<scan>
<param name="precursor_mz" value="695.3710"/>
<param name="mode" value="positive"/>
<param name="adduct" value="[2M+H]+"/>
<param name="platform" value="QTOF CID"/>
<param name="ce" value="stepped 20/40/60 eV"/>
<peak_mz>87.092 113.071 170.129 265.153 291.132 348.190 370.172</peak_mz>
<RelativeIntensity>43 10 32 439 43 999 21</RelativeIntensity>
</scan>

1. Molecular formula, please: C16H24F3N3O2
2. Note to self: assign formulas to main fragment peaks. 265.153 C12H20F3N2O+; 170.129 C8H16N3O+; 87.092 C4H11N2+
3. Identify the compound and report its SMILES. O=C(NC1CC1)NC1CCN(C(=O)C2CCCC(C(F)(F)F)C2)C1
